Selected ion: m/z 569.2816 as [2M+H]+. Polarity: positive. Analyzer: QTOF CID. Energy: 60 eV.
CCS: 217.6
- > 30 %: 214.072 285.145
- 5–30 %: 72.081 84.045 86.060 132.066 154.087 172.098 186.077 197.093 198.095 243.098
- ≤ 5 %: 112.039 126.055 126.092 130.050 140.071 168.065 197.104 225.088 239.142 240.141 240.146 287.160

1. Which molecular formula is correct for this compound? C13H20N2O5
2. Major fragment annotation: 285.145 C13H21N2O5+; 243.098 C10H15N2O5+; 214.072 C9H12NO5+; 197.093 C9H13N2O3+; 172.098 C8H14NO3+; 132.066 C5H10NO3+; 86.060 C4H8NO+; 84.045 C4H6NO+
3. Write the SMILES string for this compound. CC(C)N1CC(C(=O)N2CCOCC2C(=O)O)CC1=O
4. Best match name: 4-[5-oxo-1-(propan-2-yl)pyrrolidine-3-carbonyl]morpholine-3-carboxylic acid
